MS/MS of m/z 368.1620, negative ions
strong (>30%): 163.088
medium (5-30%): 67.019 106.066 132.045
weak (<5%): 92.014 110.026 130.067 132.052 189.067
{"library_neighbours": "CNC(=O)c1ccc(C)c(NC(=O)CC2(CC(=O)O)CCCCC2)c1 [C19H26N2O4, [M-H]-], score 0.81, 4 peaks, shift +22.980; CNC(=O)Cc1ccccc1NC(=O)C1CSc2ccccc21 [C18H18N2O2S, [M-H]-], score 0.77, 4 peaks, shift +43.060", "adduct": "[M-H]-", "neutral_mass": "369.1689", "candidate_formulas": "C20H23N3O4 (+1.1 ppm), C13H28FN5O2S2 (+6.6 ppm), C15H21F2N7O2 (-8.7 ppm), C17H24F5NO2 (-9.3 ppm); 67 CHNOPSFCl formulas within 10 ppm", "formula": "C20H23N3O4", "precursor_ion": "C20H22N3O4-", "smiles": "CNC(=O)c1ccc(C)c(NC(=O)C2CCN(C(=O)c3ccoc3)CC2)c1", "name": "1-(furan-3-carbonyl)-N-[2-methyl-5-(methylcarbamoyl)phenyl]piperidine-4-carboxamide", "instrument": "Bruker timsTOF Pro 2", "collision_energy": "60 eV", "ccs": "198.8"}
